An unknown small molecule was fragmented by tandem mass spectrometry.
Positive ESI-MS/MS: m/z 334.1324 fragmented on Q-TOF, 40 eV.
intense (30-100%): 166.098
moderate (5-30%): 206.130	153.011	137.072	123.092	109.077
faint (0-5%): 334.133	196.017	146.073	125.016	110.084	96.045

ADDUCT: [M+H]+
FORMULA: C17H20ClN3O2
SMILES: CCc1cc(C(=O)N2CCC(Oc3ccccc3Cl)C2)n(C)n1
